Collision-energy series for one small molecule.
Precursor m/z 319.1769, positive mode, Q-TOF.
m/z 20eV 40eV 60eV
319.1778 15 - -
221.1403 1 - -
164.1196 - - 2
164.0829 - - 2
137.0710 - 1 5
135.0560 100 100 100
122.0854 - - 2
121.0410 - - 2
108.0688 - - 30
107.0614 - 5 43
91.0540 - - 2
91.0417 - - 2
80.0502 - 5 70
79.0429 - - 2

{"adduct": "[M+H]+", "fragments": "135.0560 C7H7N2O+, 108.0688 C6H8N2+, 107.0614 C6H7N2+, 80.0502 C5H6N+", "formula": "C16H22N4O3", "smiles": "CNc1ccc(C(=O)N2CCN(C(=O)C3CCCO3)CC2)cn1"}
